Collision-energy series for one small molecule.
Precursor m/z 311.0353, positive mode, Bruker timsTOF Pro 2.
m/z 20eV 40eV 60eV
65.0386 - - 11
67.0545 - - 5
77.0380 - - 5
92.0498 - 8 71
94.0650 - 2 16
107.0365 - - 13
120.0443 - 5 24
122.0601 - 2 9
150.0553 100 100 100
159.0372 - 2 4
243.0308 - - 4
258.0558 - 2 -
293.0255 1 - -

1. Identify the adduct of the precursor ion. [M+H]+
2. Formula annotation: C14H12Cl2N2O2
3. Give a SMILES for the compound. Cc1ccc(C(=O)Nc2ccc(Cl)c(Cl)c2)c(=O)n1C
